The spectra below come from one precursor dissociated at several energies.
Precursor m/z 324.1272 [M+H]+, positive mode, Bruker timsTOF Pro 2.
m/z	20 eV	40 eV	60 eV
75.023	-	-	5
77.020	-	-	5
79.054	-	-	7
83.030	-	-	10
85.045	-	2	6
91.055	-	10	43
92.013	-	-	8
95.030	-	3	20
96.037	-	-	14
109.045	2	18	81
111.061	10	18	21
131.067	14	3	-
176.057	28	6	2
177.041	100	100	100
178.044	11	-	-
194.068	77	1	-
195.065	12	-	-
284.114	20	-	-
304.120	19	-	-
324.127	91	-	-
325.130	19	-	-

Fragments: 304.120 C14H15FN5O2+; 284.114 C14H14N5O2+; 194.068 C7H8N5O2+; 177.041 C7H5N4O2+; 131.067 C7H9F2+; 109.045 C7H6F+; 95.030 C6H4F+; 91.055 C7H7+
Formula: C14H15F2N5O2
Smiles: Cn1cnc2c(C(=O)NCC34CCCC3C4(F)F)n[nH]c2c1=O
